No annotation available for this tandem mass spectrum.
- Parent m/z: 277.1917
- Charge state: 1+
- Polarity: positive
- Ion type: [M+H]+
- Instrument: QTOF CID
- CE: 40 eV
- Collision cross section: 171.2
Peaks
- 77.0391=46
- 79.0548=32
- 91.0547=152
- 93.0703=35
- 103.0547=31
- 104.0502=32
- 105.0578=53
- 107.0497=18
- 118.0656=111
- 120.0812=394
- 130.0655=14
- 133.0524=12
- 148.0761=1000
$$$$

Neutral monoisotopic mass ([M+H]+): 277.1917 - 1.0073 = 276.1844 Da
Mass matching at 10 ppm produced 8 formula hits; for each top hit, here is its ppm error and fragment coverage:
C9H24N8S -0.1 ppm, 3%
C16H24N2O2 +2.3 ppm, 100%
C14H29O3P -3.6 ppm, 0%
C11H25ClN6 +5.4 ppm, 1%
C9H21FN8O +7.9 ppm, 7%
C16H24N2O2 explains the most fragment signal, so it is taken as the formula (+2.3 ppm, 6 rings plus double bonds).
The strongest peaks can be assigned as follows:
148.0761 C9H10NO+, loss of C7H15NO
120.0812 C8H10N+, loss of C8H15NO2
118.0656 C8H8N+, loss of C8H17NO2
105.0578 C7H7N+, loss of C9H18NO2
93.0703 C7H9+, loss of C9H16N2O2
91.0547 C7H7+, loss of C9H18N2O2
77.0391 C6H5+, loss of C10H20N2O2; phenyl
Structural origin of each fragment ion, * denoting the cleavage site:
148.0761 *C(=O)c1ccccc1N(C)C
120.0812 *c1ccccc1N(C)C
118.0656 *c1ccccc1N(C)C
77.0391 *c1ccccc1*
So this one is 2-(dimethylamino)-N-[(1s,3s)-3-(propan-2-yloxy)cyclobutyl]benzamide, C16H24N2O2, with SMILES CC(C)OC1CC(NC(=O)c2ccccc2N(C)C)C1.
